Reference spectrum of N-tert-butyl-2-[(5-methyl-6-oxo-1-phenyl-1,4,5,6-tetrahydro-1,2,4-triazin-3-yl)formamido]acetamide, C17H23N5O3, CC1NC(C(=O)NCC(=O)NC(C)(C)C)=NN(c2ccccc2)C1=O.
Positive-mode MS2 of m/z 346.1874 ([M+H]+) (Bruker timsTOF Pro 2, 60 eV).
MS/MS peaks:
* 65.0390,"13"
* 69.0450,"36"
* 83.0605,"31"
* 91.0542,"16"
* 92.0501,"100"
* 118.0532,"13"
* 119.0607,"19"
* 126.0665,"70"
* 131.0861,"21"
* 146.0607,"20"
* 160.0873,"36"
